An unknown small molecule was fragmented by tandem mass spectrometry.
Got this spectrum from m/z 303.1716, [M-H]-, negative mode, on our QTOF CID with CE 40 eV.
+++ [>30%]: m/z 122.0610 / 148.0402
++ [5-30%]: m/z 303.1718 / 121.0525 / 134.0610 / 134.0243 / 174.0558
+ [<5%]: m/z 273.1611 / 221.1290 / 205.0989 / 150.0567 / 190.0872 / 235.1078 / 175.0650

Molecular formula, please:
C17H24N2O3
SMILES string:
Cc1ccc(NC(=O)C2COCCN2C2CCCC2)cc1O
